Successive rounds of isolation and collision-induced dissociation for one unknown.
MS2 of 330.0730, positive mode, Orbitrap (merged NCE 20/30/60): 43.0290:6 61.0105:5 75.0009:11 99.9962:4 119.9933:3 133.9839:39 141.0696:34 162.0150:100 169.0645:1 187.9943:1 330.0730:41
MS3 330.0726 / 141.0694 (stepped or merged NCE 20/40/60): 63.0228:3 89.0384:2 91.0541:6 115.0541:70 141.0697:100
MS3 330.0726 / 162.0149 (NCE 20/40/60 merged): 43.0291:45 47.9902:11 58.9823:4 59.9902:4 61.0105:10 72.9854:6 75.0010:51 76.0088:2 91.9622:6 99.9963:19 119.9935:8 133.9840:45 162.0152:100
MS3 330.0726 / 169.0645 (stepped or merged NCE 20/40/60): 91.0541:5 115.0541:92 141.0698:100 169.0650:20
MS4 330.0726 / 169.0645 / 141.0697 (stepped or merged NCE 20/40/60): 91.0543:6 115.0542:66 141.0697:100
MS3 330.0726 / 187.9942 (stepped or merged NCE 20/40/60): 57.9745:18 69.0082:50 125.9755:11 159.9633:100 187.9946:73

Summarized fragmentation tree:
C16H16N3OS2+, minus C5H7N3OS2 gives C11H9+
C16H16N3OS2+, minus C12H8O gives C4H8N3S2+
C16H16N3OS2+, minus C4H7N3S2 gives C12H9O+, minus CO gives C11H9+
C16H16N3OS2+, minus C11H10 gives C5H6N3OS2+
{"adduct": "[M+H]+", "formula": "C16H15N3OS2", "smiles": "CCSc1nnc(NC(=O)Cc2cccc3ccccc23)s1"}
